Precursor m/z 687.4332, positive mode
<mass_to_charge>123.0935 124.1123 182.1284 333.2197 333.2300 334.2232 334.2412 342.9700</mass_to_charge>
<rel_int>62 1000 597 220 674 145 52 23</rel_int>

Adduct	[2M+Na]+
Formula	C18H28N4O2
Precursor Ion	C36H56N8NaO4+
Groups	amide; secondary amine; piperidine; pyrrolidine
Smiles	Cc1nc(CC2CCCN(C(=O)C3CC4CCCCC4N3)C2)no1
Instrument	Bruker timsTOF Pro 2
Collision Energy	60 eV
Ccs	260.1
